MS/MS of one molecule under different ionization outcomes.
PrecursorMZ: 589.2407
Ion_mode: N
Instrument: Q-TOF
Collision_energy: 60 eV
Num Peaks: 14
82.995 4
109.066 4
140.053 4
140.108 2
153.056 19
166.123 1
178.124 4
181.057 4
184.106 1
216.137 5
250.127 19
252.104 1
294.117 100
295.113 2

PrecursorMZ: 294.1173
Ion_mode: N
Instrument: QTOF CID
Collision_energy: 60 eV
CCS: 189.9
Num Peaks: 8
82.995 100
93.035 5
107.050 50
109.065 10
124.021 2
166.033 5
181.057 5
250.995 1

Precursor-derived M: 295.1240 from 589.2407 as [2M-H]-; 295.1246 from 294.1173 as [M-H]-.
Assigned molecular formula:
C15H21NO3S
Peak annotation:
from the [2M-H]- precursor, 294.117 C15H20NO3S-; 250.127 C14H20NOS-; 178.124 C11H16NO-; 153.056 C8H9O3-; 140.053 C7H10NS-
Which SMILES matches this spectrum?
CC(c1cccs1)N(C)C(=O)C1CCCC(C(=O)O)C1
